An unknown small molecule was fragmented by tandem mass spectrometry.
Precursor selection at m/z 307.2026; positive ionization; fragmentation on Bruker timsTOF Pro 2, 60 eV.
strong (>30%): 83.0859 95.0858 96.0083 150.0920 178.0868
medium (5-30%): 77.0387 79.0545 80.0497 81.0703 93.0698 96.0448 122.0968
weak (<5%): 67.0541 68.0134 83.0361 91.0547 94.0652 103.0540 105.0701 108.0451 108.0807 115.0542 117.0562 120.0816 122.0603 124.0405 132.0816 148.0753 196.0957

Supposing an [M+H]+ ion, M works out to 307.2026 - 1.0073 = 306.1953 Da.
15 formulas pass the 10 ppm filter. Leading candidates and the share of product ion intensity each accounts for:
C10H26N8OS +1.0 ppm, 58%
C17H26N2O3 +3.2 ppm, 98%
C15H23FN6 -4.9 ppm, 42%
C12H27ClN6O +6.0 ppm, 46%
On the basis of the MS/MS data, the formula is C17H26N2O3 (+3.2 ppm; 6 rings and double bonds).
Assign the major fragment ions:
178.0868 C10H12NO2+, loss of C7H15NO
150.0920 C9H12NO+, loss of C8H15NO2
122.0968 C8H12N+, loss of C9H15NO3
96.0083 C4H2NO2+, loss of C13H25NO
95.0858 C7H11+, loss of C10H16N2O3
83.0859 C6H11+, loss of C11H16N2O3
81.0703 C6H9+, loss of C11H18N2O3
80.0497 C5H6N+, loss of C12H21NO3
79.0545 C6H7+, loss of C11H20N2O3
Formula C17H26N2O3 - structure COC1(C)CCN(C(=O)c2coc(C3CCCCC3)n2)CC1.
